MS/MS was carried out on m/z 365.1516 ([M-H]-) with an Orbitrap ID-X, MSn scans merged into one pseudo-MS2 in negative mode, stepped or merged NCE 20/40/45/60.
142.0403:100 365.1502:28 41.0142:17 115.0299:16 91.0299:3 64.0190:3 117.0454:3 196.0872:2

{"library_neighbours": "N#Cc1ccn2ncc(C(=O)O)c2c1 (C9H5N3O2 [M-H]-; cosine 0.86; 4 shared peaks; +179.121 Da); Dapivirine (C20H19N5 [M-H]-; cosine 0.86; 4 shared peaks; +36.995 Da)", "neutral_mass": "366.1593", "formula": "C22H18N6", "fragments": "115.0299 C7H3N2-", "class": "Benzene and substituted derivatives / Benzonitriles", "smiles": "Cc1cc(C=CC#N)cc(C)c1Nc1ccnc(Nc2ccc(C#N)cc2)n1", "name": "Rilpivirine"}
